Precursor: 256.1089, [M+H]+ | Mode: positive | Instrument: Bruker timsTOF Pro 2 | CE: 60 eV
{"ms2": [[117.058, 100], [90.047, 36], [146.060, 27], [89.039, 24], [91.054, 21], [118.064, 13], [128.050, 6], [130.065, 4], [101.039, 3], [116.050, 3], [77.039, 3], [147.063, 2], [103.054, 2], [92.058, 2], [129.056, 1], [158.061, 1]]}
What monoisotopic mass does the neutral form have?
255.1008
Precursor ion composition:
C14H14N3O2+
Q: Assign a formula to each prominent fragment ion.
146.060 C9H8NO+, 128.050 C9H6N+, 117.058 C8H7N+
State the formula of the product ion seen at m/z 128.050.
C9H6N+
m/z 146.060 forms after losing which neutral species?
C5H6N2O
What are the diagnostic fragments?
77.039 = phenyl
Give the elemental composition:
C14H13N3O2
Count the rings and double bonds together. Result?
10
Please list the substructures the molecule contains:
benzene ring; pyridine
Resolved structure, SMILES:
CCc1nnc(COc2cnc3ccccc3c2)o1
